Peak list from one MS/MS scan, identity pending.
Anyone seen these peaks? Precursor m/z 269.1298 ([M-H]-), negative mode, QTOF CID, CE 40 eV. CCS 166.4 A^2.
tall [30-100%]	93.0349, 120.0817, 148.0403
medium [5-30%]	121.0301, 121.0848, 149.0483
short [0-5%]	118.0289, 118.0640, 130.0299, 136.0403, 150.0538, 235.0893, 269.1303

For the [M-H]- case the neutral comes to 269.1298 + 1.0073 = 270.1371 Da.
Elemental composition C16H18N2O2 (+0.9 ppm, RDBE 9), picked from 21 formulas within 10 ppm.
Product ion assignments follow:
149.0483 C8H7NO2-, loss of C8H10N
148.0403 C8H6NO2-, loss of C8H11N
121.0301 C7H5O2-, loss of C9H12N2
120.0817 C8H10N-, loss of C8H7NO2
93.0349 C6H5O-, loss of C10H12N2O
Annotation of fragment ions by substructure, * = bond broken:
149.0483 *CNC(=O)c1ccccc1O
148.0403 *CNC(=O)c1ccccc1O
121.0301 *C(=O)c1ccccc1O
120.0817 *C(C)(C)c1ccncc1
Best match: c1cnccc1C(C)(C)CNC(=O)c1ccccc1O [C16H18N2O2]
